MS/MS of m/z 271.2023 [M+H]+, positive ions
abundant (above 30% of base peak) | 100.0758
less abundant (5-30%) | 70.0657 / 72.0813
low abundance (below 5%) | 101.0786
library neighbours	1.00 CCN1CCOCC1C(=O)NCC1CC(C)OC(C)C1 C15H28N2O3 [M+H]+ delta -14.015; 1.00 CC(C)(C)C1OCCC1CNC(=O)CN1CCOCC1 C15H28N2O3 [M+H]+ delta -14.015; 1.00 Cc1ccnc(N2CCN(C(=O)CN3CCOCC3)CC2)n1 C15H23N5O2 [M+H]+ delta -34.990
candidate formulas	C14H26N2O3 (+2.5 ppm), C12H23FN6 (-6.7 ppm), C14H26F4 (-7.6 ppm), C7H23FN8O2 (+8.2 ppm)
formula	C14H26N2O3
smiles	CCCC1(CO)CCN(C(=O)CN2CCOCC2)C1
instrument	Bruker timsTOF Pro 2
collision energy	60 eV
ccs	167.9
